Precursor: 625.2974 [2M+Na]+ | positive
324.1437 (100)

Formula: C15H19N5O2
Fragments: 324.1437 C15H19N5NaO2+
Instrument: Bruker timsTOF Pro 2
Collision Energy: 40 eV
Ccs: 250.5
